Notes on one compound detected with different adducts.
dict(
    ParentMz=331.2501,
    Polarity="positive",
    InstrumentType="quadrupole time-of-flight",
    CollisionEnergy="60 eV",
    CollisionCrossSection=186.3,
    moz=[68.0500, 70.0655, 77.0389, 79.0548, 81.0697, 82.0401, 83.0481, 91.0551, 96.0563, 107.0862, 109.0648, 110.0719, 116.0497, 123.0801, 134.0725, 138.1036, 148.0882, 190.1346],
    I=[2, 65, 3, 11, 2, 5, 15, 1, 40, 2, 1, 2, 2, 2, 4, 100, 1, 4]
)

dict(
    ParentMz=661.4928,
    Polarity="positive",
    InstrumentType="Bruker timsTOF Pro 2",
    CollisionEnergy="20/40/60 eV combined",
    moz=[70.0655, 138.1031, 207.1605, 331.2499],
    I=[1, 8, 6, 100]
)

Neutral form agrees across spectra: 330.2428 from 331.2501 as [M+H]+, 330.2428 from 661.4928 as [2M+H]+.
Assigned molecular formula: C19H30N4O. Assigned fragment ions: from the [M+H]+ precursor, 138.1036 C7H12N3+; 96.0563 C4H6N3+; 83.0481 C5H7O+; 79.0548 C6H7+; 70.0655 C4H8N+. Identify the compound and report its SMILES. O=C(CCC1CCCC1)N1CCCC1c1nnc2n1CCCCC2. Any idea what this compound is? 3-cyclopentyl-1-(2-{5H,6H,7H,8H,9H-[1,2,4]triazolo[4,3-a]azepin-3-yl}pyrrolidin-1-yl)propan-1-one.
